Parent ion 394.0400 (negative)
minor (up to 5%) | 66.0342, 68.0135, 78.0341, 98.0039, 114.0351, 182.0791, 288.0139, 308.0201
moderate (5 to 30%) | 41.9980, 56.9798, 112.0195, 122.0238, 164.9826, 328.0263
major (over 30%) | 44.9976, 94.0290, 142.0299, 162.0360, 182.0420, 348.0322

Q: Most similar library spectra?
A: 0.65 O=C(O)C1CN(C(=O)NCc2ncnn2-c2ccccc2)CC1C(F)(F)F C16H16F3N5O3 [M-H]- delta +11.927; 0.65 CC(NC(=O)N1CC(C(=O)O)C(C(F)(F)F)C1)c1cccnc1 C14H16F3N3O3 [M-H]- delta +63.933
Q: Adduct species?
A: [M+HCOO]-
Q: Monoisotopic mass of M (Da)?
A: 349.0418
Q: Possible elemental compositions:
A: C14H14F3NO2S2 (0.0 ppm), C17H5F2N5O2 (+1.9 ppm), C9H9F6N5OS (-4.0 ppm); 60 CHNOPSFCl formulas within 5 ppm
Q: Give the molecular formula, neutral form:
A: C14H14F3NO2S2
Q: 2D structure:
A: O=C(CCC(F)(F)F)NCC(O)c1ccc(-c2ccsc2)s1
Q: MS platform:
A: Orbitrap ID-X
Q: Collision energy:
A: merged NCE 15/20/60
